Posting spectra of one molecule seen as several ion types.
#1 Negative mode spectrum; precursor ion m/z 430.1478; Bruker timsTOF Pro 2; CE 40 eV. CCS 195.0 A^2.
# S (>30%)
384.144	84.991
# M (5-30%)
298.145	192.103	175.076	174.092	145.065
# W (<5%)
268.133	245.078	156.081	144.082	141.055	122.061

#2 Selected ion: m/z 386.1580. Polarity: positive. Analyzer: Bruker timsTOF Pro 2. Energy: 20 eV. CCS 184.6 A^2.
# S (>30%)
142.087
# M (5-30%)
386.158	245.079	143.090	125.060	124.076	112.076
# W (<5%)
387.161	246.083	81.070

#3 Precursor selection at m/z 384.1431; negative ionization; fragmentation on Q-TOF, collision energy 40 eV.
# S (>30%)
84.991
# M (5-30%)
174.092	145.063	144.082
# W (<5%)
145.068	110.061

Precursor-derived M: 385.1496 from 430.1478 as [M+HCOO]-, 385.1507 from 386.1580 as [M+H]+, 385.1504 from 384.1431 as [M-H]-.
Provide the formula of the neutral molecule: C19H22F3NO4. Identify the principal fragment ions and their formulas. from the [M-H]- precursor, 174.092 C11H12NO-, 144.082 C10H10N-, 110.061 C6H8NO-, 84.991 CF3O-. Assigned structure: O=C(NC1(c2cccc(OC(F)(F)F)c2)CCOCC1)C1CC12CCOC2.
